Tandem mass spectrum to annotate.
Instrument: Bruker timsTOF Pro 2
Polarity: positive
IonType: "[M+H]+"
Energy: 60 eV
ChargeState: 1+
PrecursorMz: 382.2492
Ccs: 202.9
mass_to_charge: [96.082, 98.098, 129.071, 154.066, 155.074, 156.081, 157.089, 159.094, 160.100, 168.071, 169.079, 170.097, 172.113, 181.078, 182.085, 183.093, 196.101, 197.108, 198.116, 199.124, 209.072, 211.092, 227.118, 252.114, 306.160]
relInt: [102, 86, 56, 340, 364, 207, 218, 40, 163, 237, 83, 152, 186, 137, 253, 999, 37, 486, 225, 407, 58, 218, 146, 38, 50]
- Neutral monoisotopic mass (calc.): 381.2416
- Ion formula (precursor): C23H32N3O2+
- Give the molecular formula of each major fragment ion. 199.124 C13H15N2+, 197.108 C13H13N2+, 183.093 C12H11N2+
- Annotate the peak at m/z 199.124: C13H15N2+
- What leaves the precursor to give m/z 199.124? C10H17NO2
- Formula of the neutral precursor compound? C23H31N3O2
- In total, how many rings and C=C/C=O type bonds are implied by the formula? 10
- What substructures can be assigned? amide; aniline nitrogen; benzene ring; pyridine
- Putative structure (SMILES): CCCOC1CCCN(C(=O)c2cncc(-c3ccc(N(C)C)cc3)c2)CC1
